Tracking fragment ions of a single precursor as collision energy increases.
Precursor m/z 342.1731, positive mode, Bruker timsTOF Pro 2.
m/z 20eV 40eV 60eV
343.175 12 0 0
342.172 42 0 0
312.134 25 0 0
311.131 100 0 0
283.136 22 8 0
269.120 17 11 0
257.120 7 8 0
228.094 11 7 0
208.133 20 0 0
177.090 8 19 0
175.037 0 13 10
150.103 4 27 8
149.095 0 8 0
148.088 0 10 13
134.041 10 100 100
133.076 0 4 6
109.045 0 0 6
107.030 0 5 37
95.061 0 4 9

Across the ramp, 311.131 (C17H16FN4O+) is the base peak at the low end and 134.041 (C8H5FN+) at the high end.
adduct: [M+H]+
fragments: 311.131 C17H16FN4O+, 283.136 C16H16FN4+, 269.120 C15H14FN4+, 228.094 C13H11FN3+, 208.133 C10H16N4O+, 177.090 C9H11N3O+, 134.041 C8H5FN+, 107.030 C7H4F+
formula: C18H20FN5O
smiles: CN1C(=O)CCC(NCc2ccc(C#N)cc2F)C1c1ccnn1C
